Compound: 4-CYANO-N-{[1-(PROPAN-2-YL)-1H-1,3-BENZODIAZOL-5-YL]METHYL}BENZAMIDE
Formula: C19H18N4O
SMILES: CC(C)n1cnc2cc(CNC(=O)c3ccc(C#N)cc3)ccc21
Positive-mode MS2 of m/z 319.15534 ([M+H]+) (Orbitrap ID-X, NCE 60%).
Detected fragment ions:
DOMINANT [over 30%]: m/z 131.06004 [C8H7N2+]
INTERMEDIATE [5 to 30%]: m/z 91.05396 [C7H7+], 132.06786 [C8H8N2+], 277.10841 [C16H13N4O+]
MINOR [up to 5%]: m/z 119.05998 [C7H7N2+], 130.02844 [C8H4NO+], 135.04385
